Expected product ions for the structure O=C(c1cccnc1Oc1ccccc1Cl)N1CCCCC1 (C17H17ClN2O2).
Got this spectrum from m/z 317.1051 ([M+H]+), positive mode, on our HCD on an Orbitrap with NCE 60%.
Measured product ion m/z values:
large (> 30 %) | 232.0158 [C12H7ClNO2+]
medium (5–30 %) | 78.0335 [C5H4N+]; 106.0284 [C6H4NO+]; 140.0491 [C10H6N+]; 149.0150; 169.0520; 176.0259 [C10H7ClN+]; 197.0467; 204.0209 [C11H7ClNO+]
small (≤ 5 %) | 96.0440 [C5H6NO+]
